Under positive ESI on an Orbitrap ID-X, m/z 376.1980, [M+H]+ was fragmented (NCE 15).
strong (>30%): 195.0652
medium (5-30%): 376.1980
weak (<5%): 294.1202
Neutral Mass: 375.1907
Precursor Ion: C18H26N5O4+
Fragments: 195.0652 C10H11O4+
Formula: C18H25N5O4
Rdbe: 9
Groups: amide, methoxy, benzene ring
Smiles: COc1cc(C(=O)NCc2nnnn2C2CCCCC2)cc(OC)c1OC
